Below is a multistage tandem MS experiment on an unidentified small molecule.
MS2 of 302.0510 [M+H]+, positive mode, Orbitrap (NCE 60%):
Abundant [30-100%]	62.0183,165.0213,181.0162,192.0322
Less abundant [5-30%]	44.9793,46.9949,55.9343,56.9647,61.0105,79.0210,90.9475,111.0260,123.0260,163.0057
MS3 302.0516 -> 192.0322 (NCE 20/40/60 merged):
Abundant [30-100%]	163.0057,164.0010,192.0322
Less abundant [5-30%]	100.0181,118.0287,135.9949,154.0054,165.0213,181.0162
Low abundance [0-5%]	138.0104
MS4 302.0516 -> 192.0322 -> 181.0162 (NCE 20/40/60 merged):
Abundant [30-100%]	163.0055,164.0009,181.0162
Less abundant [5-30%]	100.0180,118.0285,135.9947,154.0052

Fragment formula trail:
C15H13ClN3S+ -(C6H6S)-> C9H7ClN3+
What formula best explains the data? C15H12ClN3S. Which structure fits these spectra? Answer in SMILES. Clc1ccc2nc(N3CCc4sccc4C3)cnc2c1.
